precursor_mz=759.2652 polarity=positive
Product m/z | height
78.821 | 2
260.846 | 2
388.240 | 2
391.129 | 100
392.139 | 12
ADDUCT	[2M+Na]+
NEUTRAL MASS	368.1372
FORMULA	C20H20N2O5
RDBE	12
INSTRUMENT	Bruker timsTOF Pro 2
COLLISION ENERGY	60 eV
CCS	272.6
